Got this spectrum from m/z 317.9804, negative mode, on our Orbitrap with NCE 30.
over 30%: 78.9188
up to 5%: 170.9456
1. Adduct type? [M-H]-
2. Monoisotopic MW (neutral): 318.9878
3. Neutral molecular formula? C11H14BrNO3S
4. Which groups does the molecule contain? amide, sulfonamide, benzene ring, aryl bromide
5. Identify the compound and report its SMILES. CCCCC(=O)NS(=O)(=O)c1ccccc1Br
